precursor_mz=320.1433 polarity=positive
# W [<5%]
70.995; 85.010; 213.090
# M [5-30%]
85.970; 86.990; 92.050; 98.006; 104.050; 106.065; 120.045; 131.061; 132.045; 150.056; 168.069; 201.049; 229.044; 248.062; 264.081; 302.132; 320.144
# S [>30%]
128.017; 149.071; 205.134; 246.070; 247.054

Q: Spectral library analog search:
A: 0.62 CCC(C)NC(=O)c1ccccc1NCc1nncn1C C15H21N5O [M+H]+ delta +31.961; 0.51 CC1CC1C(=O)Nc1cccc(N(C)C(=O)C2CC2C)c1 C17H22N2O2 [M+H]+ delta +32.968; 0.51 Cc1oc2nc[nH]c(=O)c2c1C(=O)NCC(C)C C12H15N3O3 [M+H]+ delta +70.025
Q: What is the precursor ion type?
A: [M+H]+
Q: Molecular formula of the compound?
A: C16H21N3O2S
Q: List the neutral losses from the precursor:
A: H2O (water) to 302.132
Q: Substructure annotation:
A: amide, alcohol, aniline nitrogen, benzene ring, thiazole
Q: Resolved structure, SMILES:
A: CC(C)(C)NC(=O)c1cccc(NCc2nc(CO)cs2)c1
Q: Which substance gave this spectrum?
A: N-tert-butyl-3-({[4-(hydroxymethyl)-1,3-thiazol-2-yl]methyl}amino)benzamide
Q: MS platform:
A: Bruker timsTOF Pro 2
Q: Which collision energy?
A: stepped 20/40/60 eV
Q: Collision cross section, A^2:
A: 175.4
